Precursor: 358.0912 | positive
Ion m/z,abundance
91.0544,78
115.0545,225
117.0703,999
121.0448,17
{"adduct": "[M+H]+", "neutral_mass": "357.0835", "candidate_formulas": "C11H18ClF2N5O2S (+0.4 ppm), C19H16FNO3S (+1.2 ppm), C11H20NO10P (+4.0 ppm), C11H21ClFN5OS2 (-5.8 ppm); 100 CHNOPSFCl formulas within 10 ppm", "formula": "C19H16FNO3S", "fragments": "117.0703 C9H9+, 115.0545 C9H7+, 91.0544 C7H7+", "diagnostic_ions": "91.0544 = benzyl/tropylium", "rdbe": "12", "smiles": "O=S(=O)(CC=Cc1ccccc1)Cc1coc(-c2ccc(F)cc2)n1", "instrument": "Bruker timsTOF Pro 2", "collision_energy": "40 eV", "ccs": "178.0"}
